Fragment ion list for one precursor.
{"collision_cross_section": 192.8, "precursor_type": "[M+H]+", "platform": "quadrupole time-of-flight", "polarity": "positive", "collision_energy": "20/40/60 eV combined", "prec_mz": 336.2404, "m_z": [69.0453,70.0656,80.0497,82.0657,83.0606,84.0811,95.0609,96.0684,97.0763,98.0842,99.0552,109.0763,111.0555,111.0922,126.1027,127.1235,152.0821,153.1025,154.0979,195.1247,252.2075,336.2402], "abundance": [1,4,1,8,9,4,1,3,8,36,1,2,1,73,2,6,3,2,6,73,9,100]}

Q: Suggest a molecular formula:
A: C17H29N5O2
Q: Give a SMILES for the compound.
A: Cc1noc(CN2CCN(CCC(=O)NC3CCCCC3)CC2)n1
